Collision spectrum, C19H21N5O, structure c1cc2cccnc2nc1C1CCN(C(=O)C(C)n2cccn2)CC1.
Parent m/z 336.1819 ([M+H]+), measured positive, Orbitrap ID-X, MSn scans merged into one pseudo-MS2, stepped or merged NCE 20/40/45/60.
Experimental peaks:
strong (>30%): 197.107 [C13H13N2+] 212.118 [C13H14N3+] 214.134 [C13H16N3+] 268.144 [C16H18N3O+] 336.182 [C19H22N5O+]
medium (5-30%): 55.018 [C3H3O+] 82.065 [C5H8N+] 95.060 [C5H7N2+] 131.060 [C8H7N2+] 132.068 168.068 [C11H8N2+] 169.076 [C11H9N2+] 171.092 [C11H11N2+] 181.076 [C12H9N2+] 182.084 [C12H10N2+] 183.092 [C12H11N2+] 195.092 [C13H11N2+]
weak (<5%): 68.049 [C4H6N+] 69.045 [C3H5N2+] 240.149 [C15H18N3+]
